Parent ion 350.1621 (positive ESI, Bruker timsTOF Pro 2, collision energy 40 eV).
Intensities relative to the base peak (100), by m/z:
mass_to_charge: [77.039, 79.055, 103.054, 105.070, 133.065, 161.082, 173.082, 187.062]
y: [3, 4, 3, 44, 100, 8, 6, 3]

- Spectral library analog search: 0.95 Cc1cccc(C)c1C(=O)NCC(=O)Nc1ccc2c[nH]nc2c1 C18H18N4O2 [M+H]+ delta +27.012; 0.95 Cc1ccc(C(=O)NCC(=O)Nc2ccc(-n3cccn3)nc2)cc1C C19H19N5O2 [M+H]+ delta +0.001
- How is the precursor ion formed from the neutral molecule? [M+H]+
- Molecular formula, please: C19H19N5O2
- Which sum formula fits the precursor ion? C19H20N5O2+
- Class-specific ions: 77.039 = phenyl
- Deduced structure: Cc1cc(C)cc(C(=O)NCC(=O)Nc2cccc(-n3cnnc3)c2)c1
